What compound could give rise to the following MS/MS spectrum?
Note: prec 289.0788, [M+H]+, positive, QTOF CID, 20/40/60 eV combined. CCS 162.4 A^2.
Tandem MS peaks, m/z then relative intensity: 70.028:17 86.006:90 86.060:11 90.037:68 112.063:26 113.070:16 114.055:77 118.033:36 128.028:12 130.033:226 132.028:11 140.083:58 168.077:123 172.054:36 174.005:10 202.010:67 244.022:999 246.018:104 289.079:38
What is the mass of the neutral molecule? 288.0715. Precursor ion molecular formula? C10H17N4O2S2+. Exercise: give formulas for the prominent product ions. 244.022 C8H10N3O2S2+, 202.010 C6H8N3OS2+, 172.054 C6H10N3OS+, 90.037 C3H8NS+, 86.006 C3H4NS+. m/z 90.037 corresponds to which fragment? C3H8NS+. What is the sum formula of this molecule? C10H16N4O2S2. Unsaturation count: 5. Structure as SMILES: N(C)(C)C(=O)CSc1nnc(N2CCOCC2)s1.
